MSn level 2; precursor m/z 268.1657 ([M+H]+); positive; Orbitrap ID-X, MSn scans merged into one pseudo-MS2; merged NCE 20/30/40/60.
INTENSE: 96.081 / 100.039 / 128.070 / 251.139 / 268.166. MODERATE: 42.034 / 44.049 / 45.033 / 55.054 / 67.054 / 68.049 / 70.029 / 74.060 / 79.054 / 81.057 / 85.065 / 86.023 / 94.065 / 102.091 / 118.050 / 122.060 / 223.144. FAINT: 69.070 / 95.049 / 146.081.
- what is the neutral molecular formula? C13H21N3O3
- What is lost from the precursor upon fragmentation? H3N (ammonia) to 251.139
- What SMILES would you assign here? COC1CCN(C(=O)C(=O)N2CC(N)C3(CC3)C2)C1
